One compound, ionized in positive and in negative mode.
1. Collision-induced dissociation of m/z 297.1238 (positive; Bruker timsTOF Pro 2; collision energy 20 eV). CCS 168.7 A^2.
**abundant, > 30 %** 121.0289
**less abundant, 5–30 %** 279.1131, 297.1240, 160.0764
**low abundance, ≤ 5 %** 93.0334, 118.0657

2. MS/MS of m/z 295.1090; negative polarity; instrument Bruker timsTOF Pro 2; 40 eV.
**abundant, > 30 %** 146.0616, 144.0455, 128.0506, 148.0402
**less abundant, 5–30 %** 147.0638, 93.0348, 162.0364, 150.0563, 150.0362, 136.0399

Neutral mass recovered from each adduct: 296.1165 from 297.1238 as [M+H]+; 296.1163 from 295.1090 as [M-H]-.
formula: C17H16N2O3
fragments: from the [M+H]+ precursor, 279.1131 C17H15N2O2+, 160.0764 C10H10NO+, 121.0289 C7H5O2+, 118.0657 C8H8N+, 93.0334 C6H5O+
smiles: O=C1CC(CNC(=O)c2cccc(O)c2)c2ccccc2N1
name: 3-hydroxy-N-[(2-oxo-1,2,3,4-tetrahydroquinolin-4-yl)methyl]benzamide
